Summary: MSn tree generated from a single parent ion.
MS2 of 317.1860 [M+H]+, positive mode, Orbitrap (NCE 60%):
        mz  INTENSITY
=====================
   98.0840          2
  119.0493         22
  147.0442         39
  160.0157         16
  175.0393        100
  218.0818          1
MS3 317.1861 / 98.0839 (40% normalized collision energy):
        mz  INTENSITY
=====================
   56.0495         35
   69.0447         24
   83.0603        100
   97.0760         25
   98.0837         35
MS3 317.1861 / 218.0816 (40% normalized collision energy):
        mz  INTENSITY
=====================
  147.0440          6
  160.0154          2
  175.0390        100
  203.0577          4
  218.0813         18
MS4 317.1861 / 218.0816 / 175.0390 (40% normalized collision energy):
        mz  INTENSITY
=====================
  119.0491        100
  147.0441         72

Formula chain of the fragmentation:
C18H25N2O3+, minus C13H15O3 gives C5H10N2+
C18H25N2O3+, minus C6H13N gives C12H12NO3+, minus C2H5N gives C10H7O3+
Which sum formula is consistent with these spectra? C18H24N2O3
Structure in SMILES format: COc1ccc2occ(C(=O)N3CCN(C)CC3C(C)C)c2c1
